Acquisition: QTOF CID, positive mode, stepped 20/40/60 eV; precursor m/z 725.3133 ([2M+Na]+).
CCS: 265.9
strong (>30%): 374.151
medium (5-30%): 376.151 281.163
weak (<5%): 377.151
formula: C17H25N3O3S
precursor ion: C34H50N6NaO6S2+
fragments: 281.163 C16H22N2NaO+
groups: amide; sulfonamide; benzene ring; piperidine
smiles: O=S(=O)(NC)N1CCC(C(=O)NC2CCc3cc(C)ccc32)CC1
